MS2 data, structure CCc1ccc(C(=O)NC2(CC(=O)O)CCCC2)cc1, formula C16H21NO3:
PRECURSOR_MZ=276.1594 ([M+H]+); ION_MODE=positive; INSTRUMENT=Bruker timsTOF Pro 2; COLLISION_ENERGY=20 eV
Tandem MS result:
{133.065/100 "C9H9O+",150.092/38 "C9H12NO+",258.149/11 "C16H20NO2+",109.065/10 "C7H9O+",216.139/7 "C14H18NO+",126.092/5 "C7H12NO+",276.160/4 "C16H22NO3+",84.082/4 "C5H10N+",105.070/2 "C8H9+"}
CCS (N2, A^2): 166.3
